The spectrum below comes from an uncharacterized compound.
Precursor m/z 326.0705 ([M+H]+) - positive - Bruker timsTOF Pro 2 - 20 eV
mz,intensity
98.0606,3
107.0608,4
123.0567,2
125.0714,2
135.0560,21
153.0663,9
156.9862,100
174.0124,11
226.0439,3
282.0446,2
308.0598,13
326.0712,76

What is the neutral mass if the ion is [M+H]+? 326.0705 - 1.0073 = 325.0632 Da.
Elemental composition C14H13ClFN3O3 (+0.9 ppm, RDBE 9), picked from 79 formulas within 10 ppm.
Proposed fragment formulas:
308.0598 C14H12ClFN3O2+, loss of water (H2O)
174.0124 C7H6ClFNO+, loss of C7H8N2O2
156.9862 C7H3ClFO+, loss of C7H11N3O2
153.0663 C7H9N2O2+, loss of C7H5ClFNO
107.0608 C6H7N2+, loss of C8H7ClFNO3
Verdict: O=C(NC1COCC1Oc1cn[nH]c1)c1cccc(F)c1Cl (formula C14H13ClFN3O3).
Mirror-image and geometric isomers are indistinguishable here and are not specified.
